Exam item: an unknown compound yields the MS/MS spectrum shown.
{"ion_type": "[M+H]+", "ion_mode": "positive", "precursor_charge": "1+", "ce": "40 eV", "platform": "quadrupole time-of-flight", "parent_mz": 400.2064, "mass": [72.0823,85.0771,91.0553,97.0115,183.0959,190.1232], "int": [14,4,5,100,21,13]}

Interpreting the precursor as [M+H]+ gives M = 400.2064 - 1.0073, i.e. 399.1991 Da.
10 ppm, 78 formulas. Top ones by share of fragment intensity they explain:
C15H29N9S2 +1.0 ppm, 100%
C22H29N3O2S +2.7 ppm, 100%
C14H25N9O5 +3.2 ppm, 100%
C18H29N3O7 -3.6 ppm, 100%
Fragment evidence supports C22H29N3O2S and C15H29N9S2 equally; accepted formula C22H29N3O2S at +2.7 ppm with RDBE 10.
Reading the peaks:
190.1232 C12H16NO+, loss of C10H14N2OS
183.0959 C9H15N2S+, loss of C13H15NO2
97.0115 C5H5S+, loss of C17H25N3O2
91.0553 C7H7+, loss of C15H23N3O2S; benzyl/tropylium
85.0771 C4H9N2+, loss of C18H21NO2S
72.0823 C4H10N+, loss of C18H20N2O2S; valine immonium
Structural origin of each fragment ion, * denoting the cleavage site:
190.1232 *C(NC(=O)Cc1ccccc1)C(C)C
183.0959 *N1CCN(Cc2cccs2)CC1
97.0115 *Cc1cccs1
91.0553 *Cc1ccccc1
Hit: N-(3-methyl-1-oxo-1-{4-[(thiophen-2-yl)methyl]piperazin-1-yl}butan-2-yl)-2-phenylacetamide, C22H29N3O2S, CC(C)C(NC(=O)Cc1ccccc1)C(=O)N1CCN(Cc2cccs2)CC1
